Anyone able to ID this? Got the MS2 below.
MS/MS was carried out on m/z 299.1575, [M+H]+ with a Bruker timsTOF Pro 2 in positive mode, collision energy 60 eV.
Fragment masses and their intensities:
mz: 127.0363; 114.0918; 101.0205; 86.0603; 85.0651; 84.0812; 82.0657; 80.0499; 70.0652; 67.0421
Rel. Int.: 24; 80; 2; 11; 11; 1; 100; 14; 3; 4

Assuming [M+H]+, what neutral mass results? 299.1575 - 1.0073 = 298.1502 Da.
Taking C15H20F2N2O2 from the 26 candidates at 10 ppm (+3.2 ppm error, RDBE 6).
Observed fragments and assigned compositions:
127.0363 C7H5F2+, loss of C8H16N2O2
114.0918 C6H12NO+, loss of C9H9F2NO
85.0651 C5H9O+, loss of C10H12F2N2O
82.0657 C5H8N+, loss of C10H13F2NO2
80.0499 C5H6N+, loss of C10H15F2NO2
Which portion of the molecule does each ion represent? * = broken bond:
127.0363 *Cc1ccc(F)cc1F
114.0918 *C1(COC)CCCN1
82.0657 *CC1(*)CCCN1
80.0499 *CC1(*)CCCN1
Conclusion: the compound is c1(CN(C)C(=O)C2(COC)CCCN2)ccc(F)cc1F, formula C15H20F2N2O2.
